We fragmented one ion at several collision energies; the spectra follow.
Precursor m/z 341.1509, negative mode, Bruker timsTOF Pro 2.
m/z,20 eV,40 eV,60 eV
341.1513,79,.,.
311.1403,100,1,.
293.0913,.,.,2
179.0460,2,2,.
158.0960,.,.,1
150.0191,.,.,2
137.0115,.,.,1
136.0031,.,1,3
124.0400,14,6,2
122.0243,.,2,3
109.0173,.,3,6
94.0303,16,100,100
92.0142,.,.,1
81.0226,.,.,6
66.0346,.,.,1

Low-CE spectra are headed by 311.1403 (C18H19N2O3-); high-CE spectra are headed by 94.0303 (C5H4NO-).
adduct	[M-H]-
formula	C19H22N2O4
smiles	c1(C(=O)N2CCCC(CO)(c3ccccc3)C2)c[nH]c(=O)cc1OC
name	5-[3-(hydroxymethyl)-3-phenylpiperidine-1-carbonyl]-4-methoxy-1,2-dihydropyridin-2-one
